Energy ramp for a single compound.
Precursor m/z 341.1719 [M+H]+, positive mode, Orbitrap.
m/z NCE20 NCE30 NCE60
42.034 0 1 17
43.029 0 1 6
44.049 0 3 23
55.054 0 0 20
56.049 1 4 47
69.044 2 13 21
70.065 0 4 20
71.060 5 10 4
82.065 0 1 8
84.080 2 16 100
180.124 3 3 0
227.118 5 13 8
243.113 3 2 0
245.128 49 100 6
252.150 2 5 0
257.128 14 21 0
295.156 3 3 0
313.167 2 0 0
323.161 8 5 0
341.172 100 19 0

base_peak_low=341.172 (C17H21N6O2+); base_peak_high=84.080 (C5H10N+)
Fragments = 257.128 C15H17N2O2+; 245.128 C14H17N2O2+; 227.118 C14H15N2O+; 84.080 C5H10N+; 70.065 C4H8N+; 56.049 C3H6N+; 55.054 C4H7+; 44.049 C2H6N+
Formula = C17H20N6O2
Smiles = Cn1nnc(CN2CCC(c3c[nH]c4ccc(C(=O)O)cc34)CC2)n1
